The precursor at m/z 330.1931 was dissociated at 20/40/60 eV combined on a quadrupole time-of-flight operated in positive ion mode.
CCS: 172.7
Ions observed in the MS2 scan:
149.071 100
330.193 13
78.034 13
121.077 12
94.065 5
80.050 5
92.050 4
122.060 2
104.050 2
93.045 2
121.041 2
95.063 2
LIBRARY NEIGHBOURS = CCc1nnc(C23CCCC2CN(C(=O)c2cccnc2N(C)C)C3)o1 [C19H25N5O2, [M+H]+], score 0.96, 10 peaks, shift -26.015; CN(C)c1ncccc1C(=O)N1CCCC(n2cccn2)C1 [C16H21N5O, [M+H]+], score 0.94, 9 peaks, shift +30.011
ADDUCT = [M+H]+
NEUTRAL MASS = 329.1852
FORMULA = C17H23N5O2
PRECURSOR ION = C17H24N5O2+
SMILES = Cc1cc(CN2CCN(C(=O)c3cccnc3N(C)C)CC2)on1
